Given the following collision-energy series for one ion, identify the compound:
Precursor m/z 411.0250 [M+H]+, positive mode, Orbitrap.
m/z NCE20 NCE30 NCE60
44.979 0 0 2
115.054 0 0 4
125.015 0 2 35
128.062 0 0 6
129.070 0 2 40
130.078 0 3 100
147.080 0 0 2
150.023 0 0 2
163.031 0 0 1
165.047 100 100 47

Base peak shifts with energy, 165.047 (C10H10Cl+) first, then 130.078 (C10H10+) at the top of the ramp.
- What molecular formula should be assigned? C19H17Cl3N2S
- Putative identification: Butoconazole
- Structure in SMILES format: Clc1ccc(CCC(Cn2ccnc2)Sc2c(Cl)cccc2Cl)cc1
